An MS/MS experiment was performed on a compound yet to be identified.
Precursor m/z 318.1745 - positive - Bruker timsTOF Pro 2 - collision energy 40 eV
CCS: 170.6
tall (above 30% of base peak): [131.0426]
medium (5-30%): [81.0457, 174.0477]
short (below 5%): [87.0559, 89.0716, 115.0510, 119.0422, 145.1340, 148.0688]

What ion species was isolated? [M+H]+. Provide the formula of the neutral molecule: C13H21F2N5O2. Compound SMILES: CC(NC(=O)NCc1nccn1C(F)F)C(=O)NC(C)(C)C.
